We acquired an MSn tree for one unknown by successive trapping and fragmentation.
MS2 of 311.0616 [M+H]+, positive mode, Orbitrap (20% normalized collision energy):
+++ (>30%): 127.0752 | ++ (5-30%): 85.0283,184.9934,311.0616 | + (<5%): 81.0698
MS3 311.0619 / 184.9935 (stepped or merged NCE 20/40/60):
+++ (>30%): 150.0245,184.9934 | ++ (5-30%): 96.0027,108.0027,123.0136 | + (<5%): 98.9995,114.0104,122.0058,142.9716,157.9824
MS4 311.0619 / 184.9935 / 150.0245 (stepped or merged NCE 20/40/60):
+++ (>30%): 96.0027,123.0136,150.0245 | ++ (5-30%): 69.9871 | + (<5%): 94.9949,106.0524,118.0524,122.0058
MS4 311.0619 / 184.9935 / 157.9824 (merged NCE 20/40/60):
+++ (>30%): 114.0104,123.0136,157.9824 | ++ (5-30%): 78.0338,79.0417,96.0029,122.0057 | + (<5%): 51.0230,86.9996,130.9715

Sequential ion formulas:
C14H16ClN2O2S+, minus C7H10O2 gives C7H6ClN2S+, minus Cl gives C7H6N2S+
C14H16ClN2O2S+, minus C7H10O2 gives C7H6ClN2S+, minus CHN gives C6H5ClNS+
Identify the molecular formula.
C14H15ClN2O2S
What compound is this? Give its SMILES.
O=C(CCC1CCCO1)Nc1nc2ccc(Cl)cc2s1
